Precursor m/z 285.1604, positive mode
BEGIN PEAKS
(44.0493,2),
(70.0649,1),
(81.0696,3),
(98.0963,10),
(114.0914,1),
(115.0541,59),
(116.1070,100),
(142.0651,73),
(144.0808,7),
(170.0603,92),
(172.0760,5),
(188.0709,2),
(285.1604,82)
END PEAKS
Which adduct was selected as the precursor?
[M+H]+
Formulas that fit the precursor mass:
C17H20N2O2 (+2.3 ppm), C7H18F2N8O2 (+3.7 ppm), C16H25ClO2 (-4.2 ppm); 13 CHNOPSFCl formulas within 5 ppm
Neutral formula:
C17H20N2O2
Translate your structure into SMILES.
Cc1c(C(=O)N2CCCCC2CO)cnc2ccccc12
Which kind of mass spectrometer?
Orbitrap ID-X
CE:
NCE 20/30/60 merged
